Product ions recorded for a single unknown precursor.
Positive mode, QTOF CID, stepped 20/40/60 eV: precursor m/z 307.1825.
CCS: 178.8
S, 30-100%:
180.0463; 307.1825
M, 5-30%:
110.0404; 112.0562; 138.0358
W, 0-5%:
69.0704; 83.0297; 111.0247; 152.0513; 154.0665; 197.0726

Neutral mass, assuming [M+H]+: 307.1825 - 1.0073 = 306.1752 Da.
19 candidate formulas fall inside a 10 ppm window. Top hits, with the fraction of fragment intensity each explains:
C10H23FN8S +0.6 ppm, 89%
C17H23FN2O2 +2.8 ppm, 100%
C12H24ClFN6 +5.6 ppm, 83%
C10H20F2N8O +7.9 ppm, 92%
Since C17H23FN2O2 explains more fragment intensity than any rival, it was chosen (+2.8 ppm, RDBE 7).
MS2 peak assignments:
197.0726 C9H10FN2O2+, loss of C8H14
180.0463 C9H7FNO2+, loss of C8H17N
152.0513 C8H7FNO+, loss of C9H17NO
138.0358 C7H5FNO+, loss of C10H19NO
112.0562 C6H7FN+, loss of C11H17NO2
110.0404 C6H5FN+, loss of C11H19NO2
69.0704 C5H9+, loss of C12H15FN2O2
Pieces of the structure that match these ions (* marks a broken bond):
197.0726 *NC(=O)c1cc(NC(C)=O)ccc1F
180.0463 *C(=O)c1cc(NC(C)=O)ccc1F
152.0513 *c1cc(NC(C)=O)ccc1F
112.0562 *Nc1ccc(F)c(*)c1
The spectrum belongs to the C17H23FN2O2 compound CC(=O)Nc1ccc(F)c(C(=O)NCCCC2CCCC2)c1.
